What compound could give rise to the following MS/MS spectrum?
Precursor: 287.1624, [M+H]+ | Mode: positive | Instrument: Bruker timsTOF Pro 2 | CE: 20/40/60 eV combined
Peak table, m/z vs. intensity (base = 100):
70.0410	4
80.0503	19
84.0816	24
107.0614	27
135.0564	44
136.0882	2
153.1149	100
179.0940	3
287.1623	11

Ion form [M+H]+; neutral M computed as 287.1624 - 1.0073 = 286.1551.
10 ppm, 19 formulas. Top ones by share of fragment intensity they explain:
C11H19FN6O2 -0.8 ppm, 100%
C12H23N4O2P -2.6 ppm, 100%
C14H18N6O +3.2 ppm, 100%
C13H22N2O5 +7.9 ppm, 80%
C11H22N6OS -8.6 ppm, 100%
Parsimony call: C14H18N6O (+3.2 ppm, RDBE 9) beats C11H19FN6O2, which covers the fragments equally but needs more heteroatom kinds.
Fragment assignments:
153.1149 C7H13N4+, loss of C7H6N2O
135.0564 C7H7N2O+, loss of C7H12N4
107.0614 C6H7N2+, loss of C8H12N4O
84.0816 C5H10N+, loss of C9H9N5O; tetrahydropyridinium (piperidine type)
80.0503 C5H6N+, loss of C9H13N5O
70.0410 C2H4N3+, loss of C12H15N3O
Possible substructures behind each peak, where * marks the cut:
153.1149 *N1CCCCC1c1nnc[nH]1
135.0564 *C(=O)c1c[nH]nc1C1CC1
107.0614 *c1c[nH]nc1C1CC1
84.0816 *C1CCCCN1*
These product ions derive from O=C(c1c[nH]nc1C1CC1)N1CCCCC1c1nnc[nH]1, molecular formula C14H18N6O.
